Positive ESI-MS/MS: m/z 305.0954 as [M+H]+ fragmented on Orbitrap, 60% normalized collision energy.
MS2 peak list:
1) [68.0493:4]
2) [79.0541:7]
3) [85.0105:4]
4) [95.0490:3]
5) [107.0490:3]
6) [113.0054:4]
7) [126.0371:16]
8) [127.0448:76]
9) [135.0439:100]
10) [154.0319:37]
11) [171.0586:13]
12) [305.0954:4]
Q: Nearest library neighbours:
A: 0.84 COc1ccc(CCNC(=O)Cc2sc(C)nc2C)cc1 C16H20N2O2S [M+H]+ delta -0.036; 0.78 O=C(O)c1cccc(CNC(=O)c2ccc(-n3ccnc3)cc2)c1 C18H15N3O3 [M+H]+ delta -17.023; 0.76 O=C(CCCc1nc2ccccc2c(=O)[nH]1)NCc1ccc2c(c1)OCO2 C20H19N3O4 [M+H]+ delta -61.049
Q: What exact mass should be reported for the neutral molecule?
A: 304.0882
Q: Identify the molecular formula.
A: C15H16N2O3S
Q: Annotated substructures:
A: amide, benzene ring, thiazole
Q: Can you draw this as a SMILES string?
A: Cc1nc(C)c(CC(=O)NCc2ccc3c(c2)OCO3)s1
